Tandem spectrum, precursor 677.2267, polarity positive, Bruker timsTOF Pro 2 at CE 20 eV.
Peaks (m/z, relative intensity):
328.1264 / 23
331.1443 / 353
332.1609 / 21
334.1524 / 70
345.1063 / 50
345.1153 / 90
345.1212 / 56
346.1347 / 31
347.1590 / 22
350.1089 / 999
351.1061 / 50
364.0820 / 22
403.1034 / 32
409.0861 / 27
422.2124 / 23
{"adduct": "[2M+Na]+", "formula": "C18H15F2N3O"}
